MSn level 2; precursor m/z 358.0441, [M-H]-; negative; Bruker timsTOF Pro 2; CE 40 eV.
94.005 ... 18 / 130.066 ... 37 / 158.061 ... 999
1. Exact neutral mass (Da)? 359.0511
2. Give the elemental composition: C15H13N5O2S2
3. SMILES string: n1nc(SC)sc1NC(=O)c1nn(-c2cccc(C)c2)ccc1=O
